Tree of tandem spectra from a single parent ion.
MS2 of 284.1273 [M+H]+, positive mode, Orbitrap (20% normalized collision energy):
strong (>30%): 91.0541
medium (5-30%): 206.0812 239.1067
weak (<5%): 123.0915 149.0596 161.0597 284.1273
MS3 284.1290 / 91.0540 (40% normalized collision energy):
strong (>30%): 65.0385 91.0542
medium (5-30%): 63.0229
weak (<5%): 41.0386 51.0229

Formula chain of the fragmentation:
C17H18NO3+, minus C10H11NO3 gives C7H7+
Neutral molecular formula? C17H17NO3
Propose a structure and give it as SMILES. C1(C)Oc2ccccc2OC1C(=O)NCc1ccccc1
